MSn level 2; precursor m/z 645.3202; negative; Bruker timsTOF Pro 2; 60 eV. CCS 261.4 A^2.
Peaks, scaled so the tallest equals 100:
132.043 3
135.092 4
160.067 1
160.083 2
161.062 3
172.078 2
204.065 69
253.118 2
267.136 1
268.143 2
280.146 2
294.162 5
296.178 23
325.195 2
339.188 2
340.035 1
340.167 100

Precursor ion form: [2M-H]-. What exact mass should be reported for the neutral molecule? 323.1634. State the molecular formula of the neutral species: C19H21N3O2. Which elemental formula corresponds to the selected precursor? C38H41N6O4-. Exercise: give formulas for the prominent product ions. 294.162 C18H20N3O-. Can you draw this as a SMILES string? n1cc(C(N)=O)ccc1C(=O)N1c2ccccc2CCC1C(C)C.
